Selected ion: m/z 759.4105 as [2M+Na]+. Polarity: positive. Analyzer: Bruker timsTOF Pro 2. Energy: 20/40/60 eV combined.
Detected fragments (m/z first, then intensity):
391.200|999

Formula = C22H28N2O3
Fragments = 391.200 C22H28N2NaO3+
